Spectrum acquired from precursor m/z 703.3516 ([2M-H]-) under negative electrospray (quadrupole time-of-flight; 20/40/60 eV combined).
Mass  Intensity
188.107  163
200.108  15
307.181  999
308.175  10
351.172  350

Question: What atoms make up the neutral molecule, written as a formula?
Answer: C21H24N2O3
Question: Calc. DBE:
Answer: 11
Question: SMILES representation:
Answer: O=C(NC(C(=O)O)c1ccccc1)C1CCCN(Cc2ccccc2)C1
